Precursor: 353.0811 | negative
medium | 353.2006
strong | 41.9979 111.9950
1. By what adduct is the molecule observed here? [M-H]-
2. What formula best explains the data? C18H15ClN4O2
3. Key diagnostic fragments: 41.9979 = cyanate
4. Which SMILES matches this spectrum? O=C(NCCNC(=O)c1cccnc1Cl)c1ccc2ccccc2n1
5. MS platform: Orbitrap ID-X
6. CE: 30% (normalized)
